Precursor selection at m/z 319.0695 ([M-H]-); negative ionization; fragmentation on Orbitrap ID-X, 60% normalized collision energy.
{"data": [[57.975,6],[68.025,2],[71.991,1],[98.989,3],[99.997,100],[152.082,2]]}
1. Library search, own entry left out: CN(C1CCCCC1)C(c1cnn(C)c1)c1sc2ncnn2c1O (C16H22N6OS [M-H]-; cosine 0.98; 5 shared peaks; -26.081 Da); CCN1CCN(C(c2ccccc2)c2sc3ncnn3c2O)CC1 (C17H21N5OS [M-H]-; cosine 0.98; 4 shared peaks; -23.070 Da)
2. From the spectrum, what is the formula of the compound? C14H16N4OS2
3. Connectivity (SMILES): Oc1c(C(c2ccsc2)N2CCCCC2)sc2ncnn12
